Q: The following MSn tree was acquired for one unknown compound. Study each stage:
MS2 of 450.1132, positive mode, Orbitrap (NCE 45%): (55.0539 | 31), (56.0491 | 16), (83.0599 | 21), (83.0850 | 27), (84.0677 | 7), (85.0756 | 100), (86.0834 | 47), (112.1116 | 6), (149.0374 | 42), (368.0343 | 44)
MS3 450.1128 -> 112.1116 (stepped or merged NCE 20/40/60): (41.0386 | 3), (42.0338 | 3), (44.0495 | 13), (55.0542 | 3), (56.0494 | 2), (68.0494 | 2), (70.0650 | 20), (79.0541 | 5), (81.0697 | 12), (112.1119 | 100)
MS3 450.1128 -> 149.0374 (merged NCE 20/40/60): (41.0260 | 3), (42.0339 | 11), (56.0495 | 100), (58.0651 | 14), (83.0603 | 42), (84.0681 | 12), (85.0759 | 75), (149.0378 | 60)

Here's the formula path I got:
C18H23F3N3O3S2+ -(C11H9F3N2O3S2)-> C7H14N+
C18H23F3N3O3S2+ -(C14H14F3NOS)-> C4H9N2O2S+
What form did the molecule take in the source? [M+H]+
Candidate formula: C18H22F3N3O3S2
Structure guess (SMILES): O=S(=O)(c1cc(-c2cc(C(F)(F)F)on2)cs1)N1CCN(C2CCCCC2)CC1
Identified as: 1-CYCLOHEXYL-4-({4-[5-(TRIFLUOROMETHYL)-1,2-OXAZOL-3-YL]THIOPHEN-2-YL}SULFONYL)PIPERAZINE
